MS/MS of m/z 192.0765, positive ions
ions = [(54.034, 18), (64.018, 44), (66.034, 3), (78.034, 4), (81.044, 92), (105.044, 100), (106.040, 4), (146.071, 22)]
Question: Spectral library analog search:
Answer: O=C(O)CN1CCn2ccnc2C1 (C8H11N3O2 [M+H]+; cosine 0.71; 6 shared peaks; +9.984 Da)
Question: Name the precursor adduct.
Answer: [M+H]+
Question: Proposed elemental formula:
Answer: C9H9N3O2
Question: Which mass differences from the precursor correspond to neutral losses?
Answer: CH2O2 (formic acid (or H2O + CO)) to 146.071
Question: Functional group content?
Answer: carboxylic acid, pyrazole, pyrimidine
Question: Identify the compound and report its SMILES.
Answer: Cc1cc(C(=O)O)n2nc(C)cc2n1
Question: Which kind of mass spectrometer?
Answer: Orbitrap ID-X
Question: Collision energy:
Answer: 60% (normalized)
